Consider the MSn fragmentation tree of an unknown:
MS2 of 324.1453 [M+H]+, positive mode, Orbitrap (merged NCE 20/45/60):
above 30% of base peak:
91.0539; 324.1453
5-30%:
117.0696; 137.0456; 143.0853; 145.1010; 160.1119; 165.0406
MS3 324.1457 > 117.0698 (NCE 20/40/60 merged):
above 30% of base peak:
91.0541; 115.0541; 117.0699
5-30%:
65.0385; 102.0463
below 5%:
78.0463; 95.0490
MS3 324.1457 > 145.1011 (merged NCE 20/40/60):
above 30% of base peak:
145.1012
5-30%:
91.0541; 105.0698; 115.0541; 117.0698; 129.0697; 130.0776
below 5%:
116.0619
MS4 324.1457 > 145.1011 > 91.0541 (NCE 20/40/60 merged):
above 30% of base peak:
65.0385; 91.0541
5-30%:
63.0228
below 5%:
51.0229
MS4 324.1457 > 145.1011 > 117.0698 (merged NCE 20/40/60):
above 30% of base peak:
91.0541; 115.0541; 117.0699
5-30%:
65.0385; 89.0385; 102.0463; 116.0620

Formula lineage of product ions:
C17H18N5O2+ -(C8H9N5O2)-> C9H9+
C17H18N5O2+ -(C6H5N5O2)-> C11H13+ -(C4H6)-> C7H7+
C17H18N5O2+ -(C6H5N5O2)-> C11H13+ -(C2H4)-> C9H9+
FORMULA	C17H17N5O2
SMILES	O=C(c1cc(=O)n2[nH]cnc2n1)N1CCC(Cc2ccccc2)C1
